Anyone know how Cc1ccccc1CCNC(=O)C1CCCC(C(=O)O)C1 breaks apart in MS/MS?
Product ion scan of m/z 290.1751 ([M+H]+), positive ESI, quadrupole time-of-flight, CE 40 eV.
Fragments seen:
No. mz int
1 79.055 27
2 81.070 118
3 91.055 130
4 103.054 22
5 117.070 122
6 119.086 1000
7 162.092 65
CCS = 167.8
